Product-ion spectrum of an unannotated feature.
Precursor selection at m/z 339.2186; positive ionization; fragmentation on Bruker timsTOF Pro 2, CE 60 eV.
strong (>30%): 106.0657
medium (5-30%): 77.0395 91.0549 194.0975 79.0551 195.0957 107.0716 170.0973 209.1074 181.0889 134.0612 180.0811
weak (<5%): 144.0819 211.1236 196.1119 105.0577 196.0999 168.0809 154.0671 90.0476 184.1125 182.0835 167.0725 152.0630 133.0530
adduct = [M+H]+
neutral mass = 338.2107
precursor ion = C20H27N4O+
fragments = 170.0973 C12H12N+, 106.0657 C7H8N+, 91.0549 C7H7+, 79.0551 C6H7+, 77.0395 C6H5+
diagnostic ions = 91.0549 = benzyl/tropylium; 77.0395 = phenyl
formula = C20H26N4O
rdbe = 10
groups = amide; tertiary amine; benzene ring; pyridine; piperazine
smiles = Cc1ccc(CC(=O)Nc2cccc(CN3CCN(C)CC3)c2)cn1
name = N-{3-[(4-methylpiperazin-1-yl)methyl]phenyl}-2-(6-methylpyridin-3-yl)acetamide
